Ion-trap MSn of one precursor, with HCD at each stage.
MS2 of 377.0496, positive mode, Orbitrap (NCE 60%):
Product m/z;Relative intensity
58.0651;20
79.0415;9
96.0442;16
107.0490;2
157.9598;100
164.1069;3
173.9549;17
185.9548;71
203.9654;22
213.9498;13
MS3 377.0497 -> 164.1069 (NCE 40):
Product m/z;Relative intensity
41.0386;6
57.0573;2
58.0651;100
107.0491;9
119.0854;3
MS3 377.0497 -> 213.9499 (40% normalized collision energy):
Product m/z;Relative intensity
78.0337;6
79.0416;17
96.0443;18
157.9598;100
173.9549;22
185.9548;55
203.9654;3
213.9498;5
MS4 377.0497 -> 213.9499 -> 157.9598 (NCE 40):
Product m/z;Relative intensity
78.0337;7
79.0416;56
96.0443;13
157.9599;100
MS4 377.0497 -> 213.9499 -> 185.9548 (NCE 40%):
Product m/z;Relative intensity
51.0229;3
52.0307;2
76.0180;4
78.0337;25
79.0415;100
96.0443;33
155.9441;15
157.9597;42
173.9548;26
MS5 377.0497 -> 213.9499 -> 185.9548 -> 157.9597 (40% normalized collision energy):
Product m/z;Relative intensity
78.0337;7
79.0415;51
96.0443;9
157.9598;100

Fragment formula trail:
C17H18BrN2O3+ -(C7H4BrNO2)-> C10H14NO+
C17H18BrN2O3+ -(C10H13NO)-> C7H5BrNO2+ -(C2O2)-> C5H5BrN+
C17H18BrN2O3+ -(C10H13NO)-> C7H5BrNO2+ -(CO)-> C6H5BrNO+ -(CO)-> C5H5BrN+
Identify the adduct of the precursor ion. [M+H]+. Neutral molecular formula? C17H17BrN2O3. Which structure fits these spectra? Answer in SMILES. CC1CN(C(=O)Cn2cc(Br)ccc2=O)Cc2ccccc2O1.
